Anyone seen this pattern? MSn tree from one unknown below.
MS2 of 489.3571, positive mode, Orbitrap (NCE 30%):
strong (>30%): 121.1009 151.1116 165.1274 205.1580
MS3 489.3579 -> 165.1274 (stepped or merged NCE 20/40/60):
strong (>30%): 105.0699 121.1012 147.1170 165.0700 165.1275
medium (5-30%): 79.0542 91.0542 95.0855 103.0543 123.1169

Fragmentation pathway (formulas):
C30H49O5+ -(C19H32O4)-> C11H17O+
Adduct	[M+H-H2O]+
Formula	C30H50O6
Smiles	CC1CC(C(O)C(C)(C)O)OC2CC3(C)C4(C)CCC5C(C)(C)C(=O)CCC5(C)C4CCC3(O)C12O
